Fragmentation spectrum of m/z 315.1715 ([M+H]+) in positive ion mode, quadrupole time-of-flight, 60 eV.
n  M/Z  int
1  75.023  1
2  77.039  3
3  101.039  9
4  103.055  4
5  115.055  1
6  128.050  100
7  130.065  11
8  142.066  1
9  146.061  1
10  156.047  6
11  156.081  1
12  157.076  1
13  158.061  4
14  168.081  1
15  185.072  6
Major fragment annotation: 156.047 C10H6NO+, 130.065 C9H8N+, 128.050 C9H6N+
Which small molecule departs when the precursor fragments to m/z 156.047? C8H17NO2
Which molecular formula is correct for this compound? C18H22N2O3
Functional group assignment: amide; methoxy; benzene ring; pyridine; morpholine
What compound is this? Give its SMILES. COCC1CN(C(=O)c2cncc3ccccc23)CC(C)(C)O1
